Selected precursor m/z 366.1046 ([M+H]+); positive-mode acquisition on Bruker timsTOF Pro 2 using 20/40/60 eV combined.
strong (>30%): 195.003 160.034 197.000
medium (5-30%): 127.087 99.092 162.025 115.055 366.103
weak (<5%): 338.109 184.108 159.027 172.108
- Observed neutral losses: CO (carbon monoxide) to 338.109
- Deduce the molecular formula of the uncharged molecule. C17H20ClN3O2S
- Proposed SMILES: c1cc(Cl)cc2c(C)c(CNC(=O)CN3CCN(C)C(=O)C3)sc12
- What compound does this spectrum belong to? N-[(5-chloro-3-methyl-1-benzothiophen-2-yl)methyl]-2-(4-methyl-3-oxopiperazin-1-yl)acetamide
